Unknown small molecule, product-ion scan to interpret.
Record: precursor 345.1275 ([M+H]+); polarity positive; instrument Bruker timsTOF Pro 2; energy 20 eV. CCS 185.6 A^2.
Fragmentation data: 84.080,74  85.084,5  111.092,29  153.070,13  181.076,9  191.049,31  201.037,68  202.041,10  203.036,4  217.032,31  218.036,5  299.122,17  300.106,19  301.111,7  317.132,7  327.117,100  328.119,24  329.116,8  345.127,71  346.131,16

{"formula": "C18H20N2O3S", "smiles": "O=C1NCCCCC1NS(=O)(=O)c1ccc(-c2ccccc2)cc1"}
